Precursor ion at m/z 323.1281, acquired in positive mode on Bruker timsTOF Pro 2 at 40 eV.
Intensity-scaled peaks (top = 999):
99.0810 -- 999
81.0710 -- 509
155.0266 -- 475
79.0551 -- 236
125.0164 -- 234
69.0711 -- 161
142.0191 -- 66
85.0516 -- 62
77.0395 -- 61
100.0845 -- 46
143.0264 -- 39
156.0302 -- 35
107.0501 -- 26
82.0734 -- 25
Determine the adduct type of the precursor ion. [M+H]+
Molecule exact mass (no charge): 322.1197
Formula, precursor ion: C15H20ClN4O2+
Key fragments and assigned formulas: 155.0266 C8H8ClO+; 125.0164 C7H6Cl+; 99.0810 C6H11O+; 85.0516 C2H5N4+; 81.0710 C6H9+; 79.0551 C6H7+; 77.0395 C6H5+; 69.0711 C5H9+
Assignment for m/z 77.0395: C6H5+
If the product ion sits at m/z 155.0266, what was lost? C7H12N4O
What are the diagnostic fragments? 125.0164 = chlorobenzyl; 77.0395 = phenyl
Elemental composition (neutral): C15H19ClN4O2
Index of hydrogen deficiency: 8
Which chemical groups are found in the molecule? benzene ring, aryl chloride
Resolved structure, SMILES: n1nnc(COc2cc(Cl)ccc2C)n1CC1CCOCC1
